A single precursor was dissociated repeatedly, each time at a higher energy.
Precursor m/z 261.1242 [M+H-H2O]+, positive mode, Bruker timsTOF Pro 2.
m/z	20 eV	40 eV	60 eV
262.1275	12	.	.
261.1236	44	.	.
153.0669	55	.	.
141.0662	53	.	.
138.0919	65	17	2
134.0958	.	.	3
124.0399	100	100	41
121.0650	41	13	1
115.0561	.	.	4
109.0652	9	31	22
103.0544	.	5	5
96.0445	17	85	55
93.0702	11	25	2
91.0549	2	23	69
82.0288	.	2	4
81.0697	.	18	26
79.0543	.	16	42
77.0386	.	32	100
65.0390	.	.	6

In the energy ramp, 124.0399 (C6H6NO2+) starts as the base peak and 77.0386 (C6H5+) ends as it.
FRAGMENTS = 153.0669 C7H9N2O2+; 141.0662 C6H9N2O2+; 138.0919 C8H12NO+; 124.0399 C6H6NO2+; 121.0650 C8H9O+; 109.0652 C7H9O+; 96.0445 C5H6NO+; 93.0702 C7H9+
FORMULA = C14H18N2O4
SMILES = C1C(C(=O)O)C12CCN(C(=O)Cc1cc(C)on1)CC2
